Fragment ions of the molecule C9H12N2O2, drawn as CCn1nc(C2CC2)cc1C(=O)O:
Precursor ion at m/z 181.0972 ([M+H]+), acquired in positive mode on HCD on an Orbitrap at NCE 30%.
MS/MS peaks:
#ProductMz,rel_int
77.0385,4
79.0541,2
95.0489,6
109.0759,5
135.0552,62
137.1072,4
153.0656,100
163.0866,2
181.0971,23
